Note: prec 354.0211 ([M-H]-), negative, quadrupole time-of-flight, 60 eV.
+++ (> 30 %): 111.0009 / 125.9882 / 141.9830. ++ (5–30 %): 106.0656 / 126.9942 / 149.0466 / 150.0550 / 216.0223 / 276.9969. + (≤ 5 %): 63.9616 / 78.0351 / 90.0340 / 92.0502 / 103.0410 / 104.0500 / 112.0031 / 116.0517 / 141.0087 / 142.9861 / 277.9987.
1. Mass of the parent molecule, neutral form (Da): 355.0281
2. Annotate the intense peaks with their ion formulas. 150.0550 C8H8NO2-; 111.0009 C6H4Cl-; 106.0656 C7H8N-; 104.0500 C7H6N-; 63.9616 O2S-
3. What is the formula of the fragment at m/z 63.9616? O2S-
4. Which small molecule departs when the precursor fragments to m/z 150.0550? C7H5ClO3S
5. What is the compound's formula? C15H14ClNO5S
6. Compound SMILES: COc1ccc(Cl)cc1S(=O)(=O)Nc1ccc(CC(=O)O)cc1
